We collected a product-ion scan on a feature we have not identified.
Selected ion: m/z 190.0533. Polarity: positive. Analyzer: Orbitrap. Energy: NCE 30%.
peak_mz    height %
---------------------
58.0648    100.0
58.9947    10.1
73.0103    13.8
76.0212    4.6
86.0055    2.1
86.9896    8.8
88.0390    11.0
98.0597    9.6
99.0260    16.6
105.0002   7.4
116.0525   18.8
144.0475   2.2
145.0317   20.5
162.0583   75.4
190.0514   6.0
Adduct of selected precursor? [M+H]+. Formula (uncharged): C7H11NO3S. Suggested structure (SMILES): CC1(C)SCC(C(=O)O)NC1=O.
